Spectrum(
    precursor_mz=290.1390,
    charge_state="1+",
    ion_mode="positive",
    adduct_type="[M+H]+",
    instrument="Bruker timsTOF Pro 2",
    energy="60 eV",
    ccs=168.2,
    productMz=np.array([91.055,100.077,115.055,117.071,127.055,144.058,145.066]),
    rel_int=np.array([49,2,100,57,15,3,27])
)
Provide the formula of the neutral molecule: C16H19NO4. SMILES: CC(c1cc2ccccc2o1)N(C)C(=O)CCCC(=O)O.
